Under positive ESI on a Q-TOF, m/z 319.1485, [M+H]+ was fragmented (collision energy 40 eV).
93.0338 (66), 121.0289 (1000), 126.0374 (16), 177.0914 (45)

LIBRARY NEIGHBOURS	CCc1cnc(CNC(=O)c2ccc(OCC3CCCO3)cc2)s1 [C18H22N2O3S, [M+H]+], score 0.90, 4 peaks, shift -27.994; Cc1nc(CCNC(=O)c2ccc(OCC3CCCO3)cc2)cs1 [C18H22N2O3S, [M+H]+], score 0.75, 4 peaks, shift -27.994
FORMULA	C17H22N2O2S
SMILES	Cc1nc(CCNC(=O)c2ccc(OCC(C)C)cc2)cs1
NAME	N-[2-(2-methyl-1,3-thiazol-4-yl)ethyl]-4-(2-methylpropoxy)benzamide
